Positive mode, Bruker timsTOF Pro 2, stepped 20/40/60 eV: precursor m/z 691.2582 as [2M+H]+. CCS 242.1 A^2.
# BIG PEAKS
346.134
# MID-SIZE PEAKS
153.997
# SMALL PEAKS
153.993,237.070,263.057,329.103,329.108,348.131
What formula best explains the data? C16H19N5O2S
PRECURSOR_FORMULA: C32H39N10O4S2+
Exercise: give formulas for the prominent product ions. 153.997 C6H4NO2S+
Best-matching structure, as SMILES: Cc1ccc(NC2CCN(C(=O)c3ccc(C(N)=O)s3)CC2)nn1
